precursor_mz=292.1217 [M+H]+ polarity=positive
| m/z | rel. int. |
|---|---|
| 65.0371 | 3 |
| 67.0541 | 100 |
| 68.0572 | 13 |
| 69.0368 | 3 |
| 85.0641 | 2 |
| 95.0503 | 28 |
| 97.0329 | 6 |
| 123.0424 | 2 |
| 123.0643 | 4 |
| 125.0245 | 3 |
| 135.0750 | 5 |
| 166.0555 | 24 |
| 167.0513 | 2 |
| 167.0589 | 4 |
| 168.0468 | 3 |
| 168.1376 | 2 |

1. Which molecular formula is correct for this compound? C12H21NO5S
2. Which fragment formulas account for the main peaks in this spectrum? 95.0503 C6H7O+; 67.0541 C5H7+
3. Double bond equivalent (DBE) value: 3
4. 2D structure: COC1CCC(C(=O)NC2CS(=O)(=O)CC2OC)C1
5. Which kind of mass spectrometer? Bruker timsTOF Pro 2
6. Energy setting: 40 eV
7. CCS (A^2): 164.2
